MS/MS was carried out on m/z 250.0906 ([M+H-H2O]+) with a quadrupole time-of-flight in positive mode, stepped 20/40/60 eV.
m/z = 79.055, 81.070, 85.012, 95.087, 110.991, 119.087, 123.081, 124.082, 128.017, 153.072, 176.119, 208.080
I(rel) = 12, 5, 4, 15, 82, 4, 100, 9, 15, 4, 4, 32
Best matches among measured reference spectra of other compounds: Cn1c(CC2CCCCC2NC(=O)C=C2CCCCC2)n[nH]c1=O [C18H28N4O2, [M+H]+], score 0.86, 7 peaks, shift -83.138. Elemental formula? C13H17NO3S. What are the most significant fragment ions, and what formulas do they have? 208.080 C11H14NOS+; 128.017 C5H6NOS+; 123.081 C8H11O+; 110.991 C5H3OS+; 95.087 C7H11+. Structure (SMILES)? O=C(O)CC1(NC(=O)c2cccs2)CCCCC1.
